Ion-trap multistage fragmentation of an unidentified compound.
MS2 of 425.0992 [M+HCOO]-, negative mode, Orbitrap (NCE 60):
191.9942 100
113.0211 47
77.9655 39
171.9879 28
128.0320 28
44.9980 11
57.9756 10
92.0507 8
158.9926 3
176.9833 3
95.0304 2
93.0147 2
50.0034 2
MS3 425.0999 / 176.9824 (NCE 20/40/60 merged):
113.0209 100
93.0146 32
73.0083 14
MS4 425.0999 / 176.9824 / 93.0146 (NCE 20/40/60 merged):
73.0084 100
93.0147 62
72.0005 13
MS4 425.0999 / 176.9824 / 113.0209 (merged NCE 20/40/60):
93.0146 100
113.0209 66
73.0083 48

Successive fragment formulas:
C19H19F2N2O5S-, minus C13H16N2O3 gives C6H3F2O2S-, minus FHO2S gives C6H2F-
C19H19F2N2O5S-, minus C13H16N2O3 gives C6H3F2O2S-, minus O2S gives C6H3F2-
{"formula": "C18H18F2N2O3S", "smiles": "O=C(Nc1ccccc1)C1CCN(S(=O)(=O)c2cccc(F)c2F)CC1"}
